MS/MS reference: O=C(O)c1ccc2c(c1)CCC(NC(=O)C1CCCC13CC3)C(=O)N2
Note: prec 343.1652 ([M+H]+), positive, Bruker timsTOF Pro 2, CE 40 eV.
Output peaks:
+++ [above 30% of base peak]: 95.0860 [C7H11+], 176.0710 [C10H10NO2+] | ++ [5-30%]: 123.0810 [C8H11O+], 132.0815 [C9H10N+], 150.0558 [C8H8NO2+] | + [below 5%]: 93.0691 [C7H9+], 115.0540 [C9H7+], 158.0616 [C10H8NO+], 221.0935 [C11H13N2O3+]
